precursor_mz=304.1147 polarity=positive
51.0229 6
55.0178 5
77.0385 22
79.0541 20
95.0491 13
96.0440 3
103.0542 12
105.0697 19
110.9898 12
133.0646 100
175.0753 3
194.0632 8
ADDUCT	[M+H]+
CANDIDATE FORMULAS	C17H15F2NO2 (+1.1 ppm), C11H17N3O7 (+2.6 ppm), C10H22ClNO7 (-3.5 ppm), C7H16F3N7OS (-4.9 ppm); 24 CHNOPSFCl formulas within 5 ppm
FORMULA	C17H15F2NO2
DIAGNOSTIC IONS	77.0385 = phenyl
GROUPS	amide; benzene ring; aryl fluoride
SMILES	O=C(CCc1ccc2c(c1)CCO2)Nc1cc(F)ccc1F
INSTRUMENT	Orbitrap ID-X, MSn scans merged into one pseudo-MS2
COLLISION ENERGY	stepped or merged NCE 20/30/40/60
